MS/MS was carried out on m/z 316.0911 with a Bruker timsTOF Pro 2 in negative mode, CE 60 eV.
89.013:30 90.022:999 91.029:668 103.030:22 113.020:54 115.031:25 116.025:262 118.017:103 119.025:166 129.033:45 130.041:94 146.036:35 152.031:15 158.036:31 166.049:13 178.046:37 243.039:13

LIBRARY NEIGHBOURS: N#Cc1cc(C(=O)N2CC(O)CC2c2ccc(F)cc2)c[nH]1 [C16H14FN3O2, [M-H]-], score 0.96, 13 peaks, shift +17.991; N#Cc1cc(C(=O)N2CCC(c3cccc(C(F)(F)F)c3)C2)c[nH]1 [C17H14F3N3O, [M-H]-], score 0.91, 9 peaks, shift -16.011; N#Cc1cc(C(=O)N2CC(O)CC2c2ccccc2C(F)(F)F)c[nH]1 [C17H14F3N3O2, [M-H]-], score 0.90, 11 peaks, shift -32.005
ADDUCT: [M-H]-
CANDIDATE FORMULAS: C9H13F2N9S (+0.3 ppm), C16H13F2N3O2 (+2.5 ppm), C11H22ClFNO4P (+7.8 ppm); 54 CHNOPSFCl formulas within 10 ppm
FORMULA: C16H13F2N3O2
FRAGMENTS: 130.041 C7H4N3-; 129.033 C9H5O-; 119.025 C6H3N2O-; 118.017 C6H2N2O-; 116.025 C6H2N3-; 113.020 C6H3F2-; 91.029 C5H3N2-; 90.022 C5H2N2-
SMILES: N1(C(=O)c2c[nH]c(C#N)c2)CC(O)CC1c1ccc(F)c(F)c1
